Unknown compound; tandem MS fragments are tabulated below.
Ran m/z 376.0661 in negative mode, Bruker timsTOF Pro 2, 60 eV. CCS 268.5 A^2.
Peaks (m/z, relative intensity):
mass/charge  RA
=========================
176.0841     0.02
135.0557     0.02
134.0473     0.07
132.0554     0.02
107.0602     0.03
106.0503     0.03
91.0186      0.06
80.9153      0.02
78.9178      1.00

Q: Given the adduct [M-H]-, what is the neutral mass? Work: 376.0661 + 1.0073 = 377.0734 Da.
The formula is C17H20BrN3O2 (-1.4 ppm, RDBE 9).
So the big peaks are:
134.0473 C7H6N2O-, loss of C10H13BrNO
107.0602 C6H7N2-, loss of C11H12BrNO2
78.9178 Br-, loss of C17H19N3O2; bromide
Formula C17H20BrN3O2 - structure c1cc(CN(C)C(=O)c2n[nH]c3c2CC(C)OC3C)ccc1Br.
